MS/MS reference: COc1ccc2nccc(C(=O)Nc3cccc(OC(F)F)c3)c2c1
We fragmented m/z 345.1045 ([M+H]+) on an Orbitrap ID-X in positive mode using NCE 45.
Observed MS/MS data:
Strong: 159.0678 186.0551
Medium: 79.0415 122.0475 148.0393 158.0601 180.0231 234.0789 245.0707 262.0735 277.0971 345.1042
